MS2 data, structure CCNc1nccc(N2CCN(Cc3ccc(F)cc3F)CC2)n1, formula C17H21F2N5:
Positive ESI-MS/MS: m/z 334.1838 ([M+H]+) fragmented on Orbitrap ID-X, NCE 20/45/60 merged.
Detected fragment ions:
{MZ=334.1835|INT=100 "C17H22F2N5+", MZ=127.0351|INT=42 "C7H5F2+", MZ=165.1134|INT=24 "C8H13N4+", MZ=155.0488|INT=7, MZ=139.0976|INT=7 "C6H11N4+", MZ=137.0820|INT=5 "C6H9N4+", MZ=151.0977|INT=5 "C7H11N4+", MZ=152.1054|INT=4 "C7H12N4+", MZ=206.1401|INT=3 "C10H16N5+", MZ=163.0978|INT=3 "C8H11N4+", MZ=179.1291|INT=3 "C9H15N4+", MZ=191.1291|INT=3 "C10H15N4+", MZ=123.0787|INT=3 "C6H9N3+", MZ=235.1041|INT=2}
